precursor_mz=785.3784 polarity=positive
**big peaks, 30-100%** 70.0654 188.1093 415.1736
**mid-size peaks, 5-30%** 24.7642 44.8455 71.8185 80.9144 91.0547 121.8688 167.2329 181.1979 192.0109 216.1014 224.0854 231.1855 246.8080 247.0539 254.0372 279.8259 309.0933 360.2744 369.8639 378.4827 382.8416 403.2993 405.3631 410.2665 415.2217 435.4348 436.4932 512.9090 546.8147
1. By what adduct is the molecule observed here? [2M+H]+
2. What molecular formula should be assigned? C22H24N4O3
3. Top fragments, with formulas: 216.1014 C13H14NO2+, 91.0547 C7H7+, 70.0654 C4H8N+
4. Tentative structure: O=C(Nc1cccc(N2CCNC2=O)c1)C1CCCN1C(=O)Cc1ccccc1
5. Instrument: Bruker timsTOF Pro 2
6. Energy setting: 60 eV
7. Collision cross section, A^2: 258.5
